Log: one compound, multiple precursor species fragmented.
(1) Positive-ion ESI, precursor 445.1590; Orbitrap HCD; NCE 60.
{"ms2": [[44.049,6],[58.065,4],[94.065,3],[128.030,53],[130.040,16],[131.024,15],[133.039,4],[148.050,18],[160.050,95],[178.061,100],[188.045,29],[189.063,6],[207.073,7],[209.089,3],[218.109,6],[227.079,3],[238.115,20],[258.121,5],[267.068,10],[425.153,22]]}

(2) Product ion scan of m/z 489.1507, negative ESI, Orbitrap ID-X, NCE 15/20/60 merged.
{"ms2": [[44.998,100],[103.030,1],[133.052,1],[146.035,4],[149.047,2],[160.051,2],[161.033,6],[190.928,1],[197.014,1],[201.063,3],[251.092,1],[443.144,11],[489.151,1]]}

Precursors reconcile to 444.1517 from 445.1590 as [M+H]+, 444.1525 from 489.1507 as [M+HCOO]-.
{"formula": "C21H19F3N6O2", "fragments": "from the [M+HCOO]- precursor, 443.144 C21H18F3N6O2-, 161.033 C6H4F3N2-", "smiles": "O=C(Cn1cnc2ncccc2c1=O)N1CC2CN(c3ccc(C(F)(F)F)cn3)CC2C1"}
